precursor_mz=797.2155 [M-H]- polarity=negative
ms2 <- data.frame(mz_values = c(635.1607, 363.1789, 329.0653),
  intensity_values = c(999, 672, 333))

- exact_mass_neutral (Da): 798.2219
- Formula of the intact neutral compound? C35H42O21
- Class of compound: Phenylpropanoids and polyketides > Flavonoids > Flavonoid glycosides
- Molecular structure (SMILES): CC(=O)OCC1OC(Oc2c(-c3ccc(O)cc3)oc3cc(OC4OC(CO)C(O)C(O)C4O)cc(O)c3c2=O)C(OC2OC(C)C(O)C(O)C2O)C(O)C1O
- MS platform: Orbitrap ID-X
- Energy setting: NCE 20%
